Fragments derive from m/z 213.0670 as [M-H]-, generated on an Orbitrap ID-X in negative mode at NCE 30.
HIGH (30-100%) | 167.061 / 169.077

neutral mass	214.0742
formula	C12H10N2O2
rdbe	9
smiles	Nc1c(C(=O)O)ccnc1-c1ccccc1
